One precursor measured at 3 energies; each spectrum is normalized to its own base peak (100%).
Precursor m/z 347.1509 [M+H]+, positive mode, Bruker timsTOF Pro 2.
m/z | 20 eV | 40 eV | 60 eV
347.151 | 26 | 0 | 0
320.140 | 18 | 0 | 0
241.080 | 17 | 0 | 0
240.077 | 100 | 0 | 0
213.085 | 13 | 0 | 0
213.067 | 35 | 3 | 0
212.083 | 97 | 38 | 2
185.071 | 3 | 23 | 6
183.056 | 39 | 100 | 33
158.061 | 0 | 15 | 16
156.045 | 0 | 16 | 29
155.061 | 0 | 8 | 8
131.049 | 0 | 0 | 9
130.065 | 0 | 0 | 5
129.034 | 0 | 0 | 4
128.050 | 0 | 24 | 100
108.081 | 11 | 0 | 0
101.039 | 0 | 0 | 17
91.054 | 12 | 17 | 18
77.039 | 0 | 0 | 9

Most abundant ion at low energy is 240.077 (C13H10N3O2+); at high energy it is 128.050 (C9H6N+).
1. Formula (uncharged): C20H18N4O2
2. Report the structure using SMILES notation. O=C(CNC(=O)c1ccccc1-c1cncnc1)NCc1ccccc1
